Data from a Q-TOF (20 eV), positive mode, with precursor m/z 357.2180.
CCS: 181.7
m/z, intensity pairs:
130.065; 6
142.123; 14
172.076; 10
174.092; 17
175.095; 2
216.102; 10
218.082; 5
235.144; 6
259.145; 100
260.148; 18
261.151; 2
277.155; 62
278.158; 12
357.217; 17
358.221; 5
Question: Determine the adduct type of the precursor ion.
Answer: [M+H]+
Question: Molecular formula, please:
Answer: C21H28N2O3
Question: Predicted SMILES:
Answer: CC(=O)N1CC(CCC(=O)N2CCOCC23CCCC3)c2ccccc21
